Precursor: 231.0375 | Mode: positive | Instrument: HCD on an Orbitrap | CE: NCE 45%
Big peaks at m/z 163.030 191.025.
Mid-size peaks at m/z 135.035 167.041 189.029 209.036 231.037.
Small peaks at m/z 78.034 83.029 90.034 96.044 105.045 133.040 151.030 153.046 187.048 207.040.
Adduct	[M+H]+
Candidate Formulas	C9H5F3N2O2 (-0.4 ppm), C8H16Cl2OS (+1.4 ppm), C7H10N4OS2 (+2.7 ppm), C12H4F2N2O (+4.6 ppm); 11 CHNOPSFCl formulas within 5 ppm
Formula	C9H5F3N2O2
Fragments	191.025 C9H4FN2O2+; 167.041 C8H5F2N2+; 163.030 C8H4FN2O+
Smiles	O=C(O)c1c(C(F)(F)F)nc2ccccn12
